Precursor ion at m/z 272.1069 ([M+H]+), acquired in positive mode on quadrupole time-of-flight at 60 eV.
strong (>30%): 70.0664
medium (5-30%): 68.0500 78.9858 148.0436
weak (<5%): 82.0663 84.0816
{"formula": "C11H17N3O3S", "groups": "sulfonamide, pyrrolidine", "smiles": "CC1CC1c1nc(C2CCCN2S(C)(=O)=O)no1"}
